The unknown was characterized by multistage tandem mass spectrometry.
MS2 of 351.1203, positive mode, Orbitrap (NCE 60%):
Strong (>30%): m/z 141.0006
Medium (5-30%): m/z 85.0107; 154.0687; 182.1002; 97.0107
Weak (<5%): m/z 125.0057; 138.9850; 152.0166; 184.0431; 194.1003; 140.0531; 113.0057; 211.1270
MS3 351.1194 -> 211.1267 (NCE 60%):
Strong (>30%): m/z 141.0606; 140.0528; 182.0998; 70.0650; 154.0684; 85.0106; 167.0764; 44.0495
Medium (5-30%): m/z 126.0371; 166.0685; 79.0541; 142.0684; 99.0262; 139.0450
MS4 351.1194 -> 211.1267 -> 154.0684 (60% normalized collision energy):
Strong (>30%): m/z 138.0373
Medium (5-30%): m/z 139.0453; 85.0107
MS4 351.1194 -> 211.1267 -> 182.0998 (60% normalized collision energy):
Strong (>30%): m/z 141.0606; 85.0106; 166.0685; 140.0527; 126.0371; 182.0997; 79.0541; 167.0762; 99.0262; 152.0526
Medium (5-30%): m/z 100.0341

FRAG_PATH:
C17H23N2O2S2+ -(C6H4O2S)-> C11H19N2S+ -(C3H7N)-> C8H12NS+
C17H23N2O2S2+ -(C6H4O2S)-> C11H19N2S+ -(CH3N)-> C10H16NS+
Q: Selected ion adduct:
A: [M+H]+
Q: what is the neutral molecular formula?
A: C17H22N2O2S2
Q: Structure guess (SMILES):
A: CC(C)c1csc(C2CCCN(Cc3ccsc3C(=O)O)C2)n1
